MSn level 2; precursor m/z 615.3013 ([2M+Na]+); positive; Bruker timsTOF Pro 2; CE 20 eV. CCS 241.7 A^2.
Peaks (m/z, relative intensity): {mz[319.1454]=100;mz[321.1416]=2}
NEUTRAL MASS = 296.1558
FORMULA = C15H24N2O2S
FRAGMENTS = 319.1454 C15H24N2NaO2S+
